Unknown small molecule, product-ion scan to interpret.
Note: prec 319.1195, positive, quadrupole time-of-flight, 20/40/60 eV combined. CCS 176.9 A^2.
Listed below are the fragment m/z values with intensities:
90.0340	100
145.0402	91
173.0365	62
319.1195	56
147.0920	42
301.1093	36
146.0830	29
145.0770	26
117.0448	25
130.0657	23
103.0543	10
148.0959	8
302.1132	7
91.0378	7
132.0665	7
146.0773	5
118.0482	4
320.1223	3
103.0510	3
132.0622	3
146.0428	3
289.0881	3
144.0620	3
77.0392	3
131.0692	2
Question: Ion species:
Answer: [M+H]+
Question: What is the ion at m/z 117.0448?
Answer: C7H5N2+
Question: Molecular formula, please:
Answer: C18H14N4O2
Question: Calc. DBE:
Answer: 14
Question: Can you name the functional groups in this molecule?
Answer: amide; benzene ring; indole
Question: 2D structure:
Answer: Cc1cc2cc(NC(=O)c3n[nH]c(=O)c4ccccc34)ccc2[nH]1
